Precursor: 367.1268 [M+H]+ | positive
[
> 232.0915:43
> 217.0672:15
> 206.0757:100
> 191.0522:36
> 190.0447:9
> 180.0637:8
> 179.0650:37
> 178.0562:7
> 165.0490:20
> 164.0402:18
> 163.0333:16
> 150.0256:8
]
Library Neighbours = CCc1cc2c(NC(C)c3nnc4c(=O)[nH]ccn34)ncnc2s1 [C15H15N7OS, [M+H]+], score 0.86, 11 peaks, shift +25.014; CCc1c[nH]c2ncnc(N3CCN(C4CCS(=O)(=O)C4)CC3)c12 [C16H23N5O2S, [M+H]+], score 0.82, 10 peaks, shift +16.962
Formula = C16H22N4O2S2
Groups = sulfone; tertiary amine; piperazine; thiophene; pyrimidine
Smiles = CCc1cc2c(N3CCN(C4CCS(=O)(=O)C4)CC3)ncnc2s1
Instrument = Bruker timsTOF Pro 2
Collision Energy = 60 eV
Ccs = 186.8
